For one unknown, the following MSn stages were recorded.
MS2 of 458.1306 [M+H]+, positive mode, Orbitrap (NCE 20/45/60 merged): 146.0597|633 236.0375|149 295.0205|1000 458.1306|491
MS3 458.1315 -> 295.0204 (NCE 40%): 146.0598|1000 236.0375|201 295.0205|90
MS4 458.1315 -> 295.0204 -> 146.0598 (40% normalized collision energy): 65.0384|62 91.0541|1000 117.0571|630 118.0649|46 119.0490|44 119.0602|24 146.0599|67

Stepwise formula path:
C21H24N5O3S2+ -(C9H13N3)-> C12H11N2O3S2+ -(C3H3NO2S2)-> C9H8NO+
formula: C21H23N5O3S2
smiles: C12CS(=O)(=O)CC1SC(Nc1ccc(C(=O)N3CCN(c4ccccn4)CC3)cc1)=N2
